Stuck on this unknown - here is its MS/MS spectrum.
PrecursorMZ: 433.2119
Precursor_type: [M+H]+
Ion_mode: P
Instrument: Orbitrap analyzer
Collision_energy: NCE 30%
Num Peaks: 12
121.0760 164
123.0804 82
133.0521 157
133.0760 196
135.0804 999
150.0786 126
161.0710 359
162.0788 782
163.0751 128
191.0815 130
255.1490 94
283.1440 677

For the [M+H]+ case the neutral comes to 433.2119 - 1.0073 = 432.2046 Da.
Note: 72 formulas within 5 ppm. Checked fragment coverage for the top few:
C26H28N2O4 -0.7 ppm, 100%
C21H29ClN6O2 +1.3 ppm, 100%
C20H29N6O3P +1.7 ppm, 100%
Equal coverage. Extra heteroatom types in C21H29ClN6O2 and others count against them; C26H28N2O4 stands (-0.7 ppm, RDBE 14).
Key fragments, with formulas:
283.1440 C17H19N2O2+, loss of C9H10O2
162.0788 C9H10N2O+, loss of C17H19O3
161.0710 C9H9N2O+, loss of C17H20O3
135.0804 C9H11O+, loss of C17H18N2O3
133.0760 C8H9N2+, loss of C18H20O4
133.0521 C8H7NO+, loss of C18H22NO3
121.0760 C7H9N2+, loss of C19H20O4
Identified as 2-(2,6-dimethylphenoxy)-N-(3-{[(2,6-dimethylphenoxy)acetyl]amino}phenyl)acetamide (C26H28N2O4); SMILES: Cc1cccc(C)c1OCC(=O)Nc1cccc(NC(=O)COc2c(C)cccc2C)c1
